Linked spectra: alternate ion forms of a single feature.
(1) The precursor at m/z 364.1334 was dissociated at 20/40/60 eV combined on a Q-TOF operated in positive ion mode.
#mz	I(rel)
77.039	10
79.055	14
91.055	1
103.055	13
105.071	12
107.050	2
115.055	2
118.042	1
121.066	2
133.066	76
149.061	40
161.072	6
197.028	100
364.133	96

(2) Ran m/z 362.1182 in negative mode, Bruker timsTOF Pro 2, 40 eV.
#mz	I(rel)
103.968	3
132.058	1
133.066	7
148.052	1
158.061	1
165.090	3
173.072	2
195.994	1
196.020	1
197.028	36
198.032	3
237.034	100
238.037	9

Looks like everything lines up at 363.1261 from 364.1334 as [M+H]+; 363.1255 from 362.1182 as [M-H]- neutral.
1. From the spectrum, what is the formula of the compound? C17H21N3O4S
2. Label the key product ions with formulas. from the [M-H]- precursor, 197.028 C9H9O3S-; 133.066 C9H9O-
3. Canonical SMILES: CC1Cc2cc(S(=O)(=O)Nc3nnc(C4CCCCC4)o3)ccc2O1
